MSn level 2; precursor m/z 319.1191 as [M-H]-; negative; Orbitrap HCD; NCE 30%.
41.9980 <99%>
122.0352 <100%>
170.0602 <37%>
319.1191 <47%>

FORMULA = C18H16N4O2
FRAGMENTS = 41.9980 CNO-
SMILES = O=C(NCCNC(=O)c1cnccn1)c1ccc2ccccc2c1
NAME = N-[2-(2-naphthoylamino)ethyl]-2-pyrazinecarboxamide
